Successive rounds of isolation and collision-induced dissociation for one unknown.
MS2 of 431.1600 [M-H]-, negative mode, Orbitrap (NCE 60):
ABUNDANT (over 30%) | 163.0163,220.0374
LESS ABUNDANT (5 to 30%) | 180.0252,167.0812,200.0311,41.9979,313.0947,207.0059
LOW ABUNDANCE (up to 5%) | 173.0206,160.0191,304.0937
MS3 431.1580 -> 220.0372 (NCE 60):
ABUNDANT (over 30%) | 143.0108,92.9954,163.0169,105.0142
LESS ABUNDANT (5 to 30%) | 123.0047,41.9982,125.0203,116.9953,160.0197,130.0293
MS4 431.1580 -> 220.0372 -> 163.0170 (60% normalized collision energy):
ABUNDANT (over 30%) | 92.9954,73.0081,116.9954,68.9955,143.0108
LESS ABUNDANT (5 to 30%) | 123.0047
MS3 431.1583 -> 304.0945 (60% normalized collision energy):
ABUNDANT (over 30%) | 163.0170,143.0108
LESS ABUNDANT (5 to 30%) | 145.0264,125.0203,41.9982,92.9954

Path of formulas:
C20H23F4N2O4- -(C8H18FNO4)-> C12H5F3N-
1. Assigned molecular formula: C20H24F4N2O4
2. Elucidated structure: c1cc(F)c(C(F)(F)F)cc1C(=O)CNC(=O)C1CCN(C(=O)OC(C)(C)C)CC1
